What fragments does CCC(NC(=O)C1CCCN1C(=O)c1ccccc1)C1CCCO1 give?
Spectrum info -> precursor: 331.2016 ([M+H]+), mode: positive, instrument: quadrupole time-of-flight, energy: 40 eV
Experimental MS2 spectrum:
M [5–30 %]: 77.0391 [C6H5+]	174.0925 [C11H12NO+]
S [> 30 %]: 105.0339 [C7H5O+]
CCS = 179.4
